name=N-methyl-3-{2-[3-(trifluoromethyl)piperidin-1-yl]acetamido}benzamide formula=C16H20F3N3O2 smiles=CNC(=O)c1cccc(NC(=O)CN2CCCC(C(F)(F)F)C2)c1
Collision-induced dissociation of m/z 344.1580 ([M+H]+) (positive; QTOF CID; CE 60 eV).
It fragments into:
70.0655|3 C4H8N+
76.0560|4
77.0200|8 C3H3F2+
82.0653|2 C5H8N+
83.0294|4 C5H4F+
97.0453|6 C6H6F+
103.0358|18 C5H5F2+
117.0513|4 C6H7F2+
123.0420|4 C5H6F3+
138.0528|2 C5H7F3N+
164.0687|2 C7H9F3N+
166.0845|100 C7H11F3N+
CCS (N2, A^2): 180.1
